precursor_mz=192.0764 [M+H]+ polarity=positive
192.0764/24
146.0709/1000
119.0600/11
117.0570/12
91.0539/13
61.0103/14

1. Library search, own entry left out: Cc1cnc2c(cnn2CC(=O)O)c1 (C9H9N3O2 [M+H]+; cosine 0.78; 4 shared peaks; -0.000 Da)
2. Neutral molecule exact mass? 191.0695
3. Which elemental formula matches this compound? C9H9N3O2
4. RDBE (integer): 7
5. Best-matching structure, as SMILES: Cc1nn(CC(=O)O)c2ncccc12
6. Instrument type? Orbitrap ID-X
7. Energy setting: 30% (normalized)
